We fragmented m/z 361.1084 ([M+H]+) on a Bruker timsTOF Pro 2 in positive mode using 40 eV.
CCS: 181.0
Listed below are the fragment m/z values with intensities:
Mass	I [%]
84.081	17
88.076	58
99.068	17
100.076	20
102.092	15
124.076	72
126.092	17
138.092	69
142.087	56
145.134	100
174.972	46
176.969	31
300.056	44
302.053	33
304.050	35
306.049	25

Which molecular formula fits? C16H22Cl2N2O3
What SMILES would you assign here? CC1CN(C(=O)CCOc2ccc(Cl)cc2Cl)CCN1CCO
